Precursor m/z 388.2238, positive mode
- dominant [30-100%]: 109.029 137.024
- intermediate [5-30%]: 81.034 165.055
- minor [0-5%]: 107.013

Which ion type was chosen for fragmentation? [M+H]+. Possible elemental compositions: C21H29N3O4 (+1.9 ppm), C17H36F2NO2PS (-1.9 ppm), C16H29F4N3O3 (+5.2 ppm), C12H28F3N9S (+6.4 ppm), C26H29NO2 (-8.5 ppm); 56 CHNOPSFCl formulas within 10 ppm. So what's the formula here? C21H29N3O4. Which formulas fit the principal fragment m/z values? 165.055 C9H9O3+, 109.029 C6H5O2+, 81.034 C5H5O+. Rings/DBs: 9. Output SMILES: CCCOc1ccc(C(=O)N2CCOC(Cn3cc(C)cn3)C2)cc1OCC. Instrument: Bruker timsTOF Pro 2. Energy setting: 60 eV. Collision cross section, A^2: 203.0.
